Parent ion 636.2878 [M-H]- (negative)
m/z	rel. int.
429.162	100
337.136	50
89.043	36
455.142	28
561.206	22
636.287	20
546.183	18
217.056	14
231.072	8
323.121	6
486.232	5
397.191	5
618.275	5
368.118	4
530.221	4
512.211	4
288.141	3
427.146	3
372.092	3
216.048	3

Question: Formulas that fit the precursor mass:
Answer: C23H50ClFN7O6PS (-0.4 ppm), C35H44ClF4NO3 (+0.8 ppm), C38H43N3O4S (-3.7 ppm), C24H49ClFN5O9S (+4.3 ppm); 269 CHNOPSFCl formulas within 5 ppm
Question: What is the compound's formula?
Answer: C38H43N3O4S
Question: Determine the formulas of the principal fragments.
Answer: 618.275 C38H40N3O3S-, 397.191 C26H25N2O2-, 337.136 C20H21N2OS-, 323.121 C19H19N2OS-, 89.043 C4H9S-
Question: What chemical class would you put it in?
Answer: Pyridines and derivatives / Phenylpyridines
Question: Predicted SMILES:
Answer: CCOc1ccc(-c2ccc(Cn3c(CC(C)(C)C(=O)O)c(SC(C)(C)C)c4cc(OCc5ccc(C)cn5)ccc43)cc2)cn1
Question: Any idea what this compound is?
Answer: Fiboflapon
Question: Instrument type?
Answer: Orbitrap ID-X
Question: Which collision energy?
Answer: 30% (normalized)
